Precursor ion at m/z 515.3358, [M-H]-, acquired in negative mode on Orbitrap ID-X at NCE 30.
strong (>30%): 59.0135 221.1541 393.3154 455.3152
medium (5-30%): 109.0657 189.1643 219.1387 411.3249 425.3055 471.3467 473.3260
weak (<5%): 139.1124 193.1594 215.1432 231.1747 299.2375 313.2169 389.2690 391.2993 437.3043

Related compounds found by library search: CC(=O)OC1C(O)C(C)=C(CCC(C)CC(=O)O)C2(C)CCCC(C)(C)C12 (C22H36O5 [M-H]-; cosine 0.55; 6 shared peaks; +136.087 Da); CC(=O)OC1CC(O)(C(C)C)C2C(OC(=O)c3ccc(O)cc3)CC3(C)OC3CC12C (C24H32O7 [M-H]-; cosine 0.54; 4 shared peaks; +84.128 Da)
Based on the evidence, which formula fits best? C31H48O6
Diagnostic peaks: 59.0135 = acetate or sugar cross-ring ion
NPClassifier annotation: Terpenoids; Triterpenoids; Fusidane triterpenoids
Enter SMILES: CC(=O)OC1CC2(C)C(CC(O)C3C4(C)CCC(O)C(C)C4CCC32C)C1=C(CCC=C(C)C)C(=O)O
Identity: fusidic acid
